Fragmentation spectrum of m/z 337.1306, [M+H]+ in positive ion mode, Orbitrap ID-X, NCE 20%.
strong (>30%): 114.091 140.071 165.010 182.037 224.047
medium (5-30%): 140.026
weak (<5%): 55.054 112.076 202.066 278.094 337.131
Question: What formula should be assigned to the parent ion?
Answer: C17H22ClN2O3+
Question: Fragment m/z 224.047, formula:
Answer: C11H11ClNO2+
Question: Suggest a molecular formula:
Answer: C17H21ClN2O3
Question: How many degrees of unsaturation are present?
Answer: 8
Question: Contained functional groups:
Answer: amide, benzene ring, morpholine, aryl chloride
Question: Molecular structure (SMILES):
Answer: CC(=O)NC(CC(=O)N1CCOCC12CC2)c1ccc(Cl)cc1
